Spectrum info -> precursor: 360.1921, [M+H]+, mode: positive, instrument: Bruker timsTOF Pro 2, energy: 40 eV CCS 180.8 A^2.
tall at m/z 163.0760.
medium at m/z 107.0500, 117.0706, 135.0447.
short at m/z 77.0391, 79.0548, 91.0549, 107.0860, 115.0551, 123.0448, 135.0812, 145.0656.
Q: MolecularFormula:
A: C19H25N3O4
Q: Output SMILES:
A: Cc1noc(CC2(O)CCCN(Cc3cccc4c3OCCCO4)C2)n1
Q: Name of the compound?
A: 1-[(3,4-dihydro-2H-1,5-benzodioxepin-6-yl)methyl]-3-[(3-methyl-1,2,4-oxadiazol-5-yl)methyl]piperidin-3-ol
